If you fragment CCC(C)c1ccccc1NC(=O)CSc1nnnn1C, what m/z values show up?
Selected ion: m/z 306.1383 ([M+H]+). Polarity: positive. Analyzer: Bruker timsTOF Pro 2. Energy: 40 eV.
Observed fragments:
(132.0812,100) = C9H10N+ / (147.1047,71) = C10H13N+ / (124.0219,34) / (132.0448,29) = C8H6NO+ / (148.0219,27) = C8H6NS+ / (166.0327,20) = C8H8NOS+ / (134.0605,13) = C8H8NO+ / (106.0653,13) = C7H8N+ / (138.0378,11) = C7H8NS+ / (146.0966,11) = C10H12N+ / (94.0649,9) = C6H8N+ / (93.0570,7) = C6H7N+ / (131.0756,7) / (80.0498,5) / (104.0493,5) = C7H6N+ / (117.0574,5) = C8H7N+ / (118.0648,4) = C8H8N+
Ion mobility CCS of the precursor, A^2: 170.8
